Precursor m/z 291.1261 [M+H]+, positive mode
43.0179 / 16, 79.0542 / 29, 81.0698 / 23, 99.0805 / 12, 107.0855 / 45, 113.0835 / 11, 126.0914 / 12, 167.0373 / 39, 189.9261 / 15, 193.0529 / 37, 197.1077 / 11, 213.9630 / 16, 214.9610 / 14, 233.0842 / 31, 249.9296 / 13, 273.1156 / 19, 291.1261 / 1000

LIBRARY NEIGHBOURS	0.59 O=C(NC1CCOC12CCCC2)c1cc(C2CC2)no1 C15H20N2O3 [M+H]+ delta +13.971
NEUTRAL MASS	290.1186
CANDIDATE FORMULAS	C13H22O5S (+0.1 ppm), C16H19ClN2O (+0.8 ppm), C14H24ClO2P (-4.9 ppm); 15 CHNOPSFCl formulas within 5 ppm
FORMULA	C16H19ClN2O
FRAGMENTS	233.0842 C13H14ClN2+; 193.0529 C10H10ClN2+; 167.0373 C8H8ClN2+; 107.0855 C8H11+
SMILES	Cc1c(N2C3CCC2CC(C)(O)C3)ccc(C#N)c1Cl
INSTRUMENT	Orbitrap ID-X
COLLISION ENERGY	20% (normalized)
